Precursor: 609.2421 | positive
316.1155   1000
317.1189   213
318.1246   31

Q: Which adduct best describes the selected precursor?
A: [2M+Na]+
Q: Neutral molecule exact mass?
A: 293.1263
Q: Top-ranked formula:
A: C15H19NO5
Q: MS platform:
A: Bruker timsTOF Pro 2
Q: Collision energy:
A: 20 eV
Q: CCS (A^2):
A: 235.8
